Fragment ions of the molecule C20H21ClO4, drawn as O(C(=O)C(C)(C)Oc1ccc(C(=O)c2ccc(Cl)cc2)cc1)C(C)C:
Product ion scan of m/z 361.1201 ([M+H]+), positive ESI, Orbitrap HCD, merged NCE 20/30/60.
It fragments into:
111.0443 / 3
121.0285 / 38
129.0105 / 8
138.9946 / 70
233.0362 / 100
361.1203 / 5
